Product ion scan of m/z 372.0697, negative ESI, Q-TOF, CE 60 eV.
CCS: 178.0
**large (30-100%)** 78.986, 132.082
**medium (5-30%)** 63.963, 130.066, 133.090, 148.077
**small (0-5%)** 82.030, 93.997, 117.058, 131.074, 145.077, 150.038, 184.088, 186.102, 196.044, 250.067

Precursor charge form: [M-H]-. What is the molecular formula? C14H19N3O5S2. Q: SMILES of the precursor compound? Cc1conc1NS(=O)(=O)c1c(C)cc(C)c(NS(C)(=O)=O)c1C. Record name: 3-methanesulfonamido-2,4,6-trimethyl-N-(4-methyl-1,2-oxazol-3-yl)benzene-1-sulfonamide.
